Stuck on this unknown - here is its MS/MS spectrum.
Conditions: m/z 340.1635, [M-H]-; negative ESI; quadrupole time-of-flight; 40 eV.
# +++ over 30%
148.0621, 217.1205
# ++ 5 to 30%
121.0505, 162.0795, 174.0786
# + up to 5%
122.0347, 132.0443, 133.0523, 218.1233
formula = C15H19N9O
smiles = c1(N2CCN(C(=O)NCc3cc[nH]n3)CC2)ncnc2c1cnn2C
